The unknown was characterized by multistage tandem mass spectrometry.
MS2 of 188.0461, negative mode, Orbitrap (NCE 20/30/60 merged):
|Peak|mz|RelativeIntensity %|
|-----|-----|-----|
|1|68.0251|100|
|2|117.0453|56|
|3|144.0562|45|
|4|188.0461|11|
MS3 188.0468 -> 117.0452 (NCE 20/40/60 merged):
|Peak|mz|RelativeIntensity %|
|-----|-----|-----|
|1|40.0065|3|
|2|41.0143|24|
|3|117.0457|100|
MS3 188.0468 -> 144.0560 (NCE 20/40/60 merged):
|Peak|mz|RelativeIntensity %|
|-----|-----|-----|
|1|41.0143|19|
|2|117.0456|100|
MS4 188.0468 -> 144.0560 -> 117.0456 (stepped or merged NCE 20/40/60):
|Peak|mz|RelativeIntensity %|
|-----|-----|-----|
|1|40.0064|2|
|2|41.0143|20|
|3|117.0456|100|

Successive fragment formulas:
C9H6N3O2- -(CO2)-> C8H6N3- -(CHN)-> C7H5N2-
Name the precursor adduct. [M-H]-
Suggest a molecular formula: C9H7N3O2
Which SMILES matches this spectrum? O=C(O)c1cccc(-n2cncn2)c1
